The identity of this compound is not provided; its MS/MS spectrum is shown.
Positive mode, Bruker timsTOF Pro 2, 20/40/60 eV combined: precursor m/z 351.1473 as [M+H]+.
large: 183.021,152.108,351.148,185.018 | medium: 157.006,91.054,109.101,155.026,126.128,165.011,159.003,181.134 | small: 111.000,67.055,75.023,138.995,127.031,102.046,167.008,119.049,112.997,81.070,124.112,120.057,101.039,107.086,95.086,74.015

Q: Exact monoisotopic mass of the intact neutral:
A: 350.1397
Q: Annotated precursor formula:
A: C18H24ClN2O3+
Q: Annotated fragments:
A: 183.021 C9H8ClO2+, 157.006 C7H6ClO2+, 152.108 C9H14NO+, 109.101 C8H13+, 91.054 C7H7+
Q: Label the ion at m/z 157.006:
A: C7H6ClO2+
Q: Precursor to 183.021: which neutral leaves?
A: C9H16N2O
Q: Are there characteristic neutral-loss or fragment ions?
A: 91.054 = benzyl/tropylium
Q: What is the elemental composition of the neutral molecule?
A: C18H23ClN2O3
Q: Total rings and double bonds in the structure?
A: 8
Q: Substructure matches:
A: urea, benzene ring, pyrrolidine, aryl chloride
Q: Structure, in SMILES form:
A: O=C(NCc1cc(Cl)c2c(c1)OCCO2)N1CCC2(CCCC2)C1
